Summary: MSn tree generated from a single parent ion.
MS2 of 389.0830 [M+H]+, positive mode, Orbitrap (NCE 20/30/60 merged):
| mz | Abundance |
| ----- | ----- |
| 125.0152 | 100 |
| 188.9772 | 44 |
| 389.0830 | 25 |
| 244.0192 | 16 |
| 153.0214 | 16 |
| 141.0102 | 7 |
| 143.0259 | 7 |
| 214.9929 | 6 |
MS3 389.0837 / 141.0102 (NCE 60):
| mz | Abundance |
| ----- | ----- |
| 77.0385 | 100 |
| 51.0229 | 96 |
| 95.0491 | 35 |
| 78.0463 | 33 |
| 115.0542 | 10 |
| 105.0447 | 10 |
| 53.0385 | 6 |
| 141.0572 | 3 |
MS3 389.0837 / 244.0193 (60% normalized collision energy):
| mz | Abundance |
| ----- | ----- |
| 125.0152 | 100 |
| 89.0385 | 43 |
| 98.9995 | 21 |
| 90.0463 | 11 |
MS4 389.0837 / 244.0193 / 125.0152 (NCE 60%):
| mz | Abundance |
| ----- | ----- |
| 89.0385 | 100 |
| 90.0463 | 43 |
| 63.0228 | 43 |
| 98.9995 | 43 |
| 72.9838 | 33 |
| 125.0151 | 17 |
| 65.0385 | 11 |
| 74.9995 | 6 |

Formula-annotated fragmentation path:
C18H18ClN4O2S+, minus C8H7N3 gives C10H11ClNO2S+, minus C3H5NO2S gives C7H6Cl+
formula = C18H17ClN4O2S
smiles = c1(-c2cn(C3CN(S(=O)(=O)c4cc(Cl)ccc4C)C3)nn2)ccccc1
